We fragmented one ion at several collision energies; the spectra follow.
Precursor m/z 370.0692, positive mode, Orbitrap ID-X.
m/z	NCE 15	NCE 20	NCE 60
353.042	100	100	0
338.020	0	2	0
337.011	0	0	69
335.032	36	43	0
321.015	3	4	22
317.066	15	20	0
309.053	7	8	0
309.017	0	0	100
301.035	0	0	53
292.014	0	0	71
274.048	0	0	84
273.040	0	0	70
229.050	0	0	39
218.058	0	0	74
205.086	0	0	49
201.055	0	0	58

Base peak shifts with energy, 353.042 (C16H14ClO7+) first, then 309.017 (C14H10ClO6+) at the top of the ramp.
Question: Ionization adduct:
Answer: [M+NH4]+
Question: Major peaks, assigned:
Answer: 353.042 C16H14ClO7+, 337.011 C15H10ClO7+, 335.032 C16H12ClO6+, 321.015 C15H10ClO6+, 317.066 C16H13O7+, 309.017 C14H10ClO6+, 301.035 C15H9O7+, 292.014 C14H9ClO5+
Question: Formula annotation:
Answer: C16H13ClO7
Question: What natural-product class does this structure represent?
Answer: Shikimates and Phenylpropanoids > Coumarins
Question: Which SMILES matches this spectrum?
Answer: COC1=C(Cl)C(C)(O)c2c(oc(=O)c3c(O)cc(OC)cc23)C1=O
Question: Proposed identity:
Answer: (1R)-2-chloro-1,7-dihydroxy-3,9-dimethoxy-1-methylbenzo[c]chromene-4,6-dione
